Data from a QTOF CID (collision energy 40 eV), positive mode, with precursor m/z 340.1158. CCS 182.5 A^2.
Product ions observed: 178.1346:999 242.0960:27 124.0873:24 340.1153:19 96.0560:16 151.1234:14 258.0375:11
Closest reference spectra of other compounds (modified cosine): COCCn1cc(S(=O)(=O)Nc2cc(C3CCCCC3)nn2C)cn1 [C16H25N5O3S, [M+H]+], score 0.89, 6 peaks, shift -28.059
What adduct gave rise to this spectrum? [M+H]+
Monoisotopic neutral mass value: 339.1075
State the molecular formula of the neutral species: C15H21N3O2S2
Give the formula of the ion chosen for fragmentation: C15H22N3O2S2+
Substructures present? sulfonamide; thiophene; pyrazole
Molecular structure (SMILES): Cc1csc(S(=O)(=O)Nc2cc(C3CCCCC3)nn2C)c1
